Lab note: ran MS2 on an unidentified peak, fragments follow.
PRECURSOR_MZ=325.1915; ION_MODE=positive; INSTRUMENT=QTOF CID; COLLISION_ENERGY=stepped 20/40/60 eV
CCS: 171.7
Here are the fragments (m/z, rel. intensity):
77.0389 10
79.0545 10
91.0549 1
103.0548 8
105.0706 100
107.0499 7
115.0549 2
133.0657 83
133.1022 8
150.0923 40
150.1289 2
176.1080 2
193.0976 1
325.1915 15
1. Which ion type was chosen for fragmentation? [M+H]+
2. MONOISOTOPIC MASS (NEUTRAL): 324.1838
3. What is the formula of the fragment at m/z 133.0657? C9H9O+
4. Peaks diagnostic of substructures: 77.0389 = phenyl
5. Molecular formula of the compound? C20H24N2O2
6. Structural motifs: urea, benzene ring
7. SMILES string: Cc1ccccc1CC(C)NC(=O)NCC1COc2ccccc21
